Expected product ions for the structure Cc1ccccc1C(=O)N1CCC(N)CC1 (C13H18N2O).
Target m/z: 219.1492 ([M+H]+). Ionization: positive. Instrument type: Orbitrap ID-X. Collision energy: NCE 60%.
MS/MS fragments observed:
<peaks>
65.0384(6.1)
91.0539(100.0)
107.0489(2.5)
109.0646(15.6)
119.0490(29.9)
</peaks>
